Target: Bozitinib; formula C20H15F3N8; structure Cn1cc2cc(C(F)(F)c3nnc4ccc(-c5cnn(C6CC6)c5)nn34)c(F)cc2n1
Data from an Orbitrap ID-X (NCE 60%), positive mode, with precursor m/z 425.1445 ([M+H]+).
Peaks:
{"moz": [105.045,145.076,158.072,176.031,181.058,185.083,199.048,201.039,206.053,244.069,252.069,258.073],
 "abundance": [8,63,13,10,9,100,20,9,87,13,9,12],
 "annotation": ["C6H5N2+","","","","C9H7F2N2+","","C9H6F3N2+","","","","",""]}
